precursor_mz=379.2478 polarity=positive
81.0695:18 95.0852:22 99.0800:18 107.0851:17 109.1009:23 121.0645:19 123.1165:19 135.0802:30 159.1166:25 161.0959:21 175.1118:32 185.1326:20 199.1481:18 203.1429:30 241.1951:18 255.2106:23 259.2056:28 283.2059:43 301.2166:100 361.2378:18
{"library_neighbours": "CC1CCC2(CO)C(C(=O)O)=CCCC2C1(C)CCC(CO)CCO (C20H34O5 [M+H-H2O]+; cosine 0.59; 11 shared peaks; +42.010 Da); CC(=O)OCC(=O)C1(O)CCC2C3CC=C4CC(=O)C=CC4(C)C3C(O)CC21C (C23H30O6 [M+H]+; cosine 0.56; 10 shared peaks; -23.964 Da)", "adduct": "[M+H]+", "neutral_mass": "378.2406", "candidate_formulas": "C22H34O5 (-0.3 ppm), C20H36F2O2S (+0.3 ppm), C19H35FO6 (-3.3 ppm), C23H30N4O (-3.8 ppm); 15 CHNOPSFCl formulas within 5 ppm", "formula": "C22H34O5", "fragments": "301.2166 C20H29O2+, 283.2059 C20H27O+, 259.2056 C18H27O+, 203.1429 C14H19O+, 175.1118 C12H15O+, 159.1166 C12H15+, 135.0802 C9H11O+, 109.1009 C8H13+", "name": "5-[5-(acetyloxymethyl)-1,2,4a-trimethyl-7-oxo-3,4,8,8a-tetrahydro-2H-naphthalen-1-yl]-3-methylpentanoic acid", "smiles": "CC(=O)OCC1=CC(=O)CC2C1(C)CCC(C)C2(C)CCC(C)CC(=O)O", "instrument": "Orbitrap ID-X", "collision_energy": "NCE 30%"}
